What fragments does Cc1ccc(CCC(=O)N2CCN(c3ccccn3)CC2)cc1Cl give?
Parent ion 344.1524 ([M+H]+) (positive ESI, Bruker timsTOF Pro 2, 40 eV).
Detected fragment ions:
95.061 0.03 C5H7N2+
117.071 0.05 C9H9+
121.077 1.00 C7H9N2+
139.032 0.38 C8H8Cl+
147.092 0.06 C9H11N2+
153.047 0.25 C9H10Cl+
164.119 0.38
224.085 0.03 C12H15ClNO+
